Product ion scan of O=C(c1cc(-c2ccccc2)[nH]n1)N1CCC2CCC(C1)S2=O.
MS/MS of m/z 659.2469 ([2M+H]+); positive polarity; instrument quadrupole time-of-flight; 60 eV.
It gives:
91.0550 3
110.0969 3
125.0427 6
142.0693 23
143.0532 2
160.0800 6
171.0561 100
188.0829 8
200.0826 5
280.1449 9
294.1066 7
312.1176 15
Collision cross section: 242.4
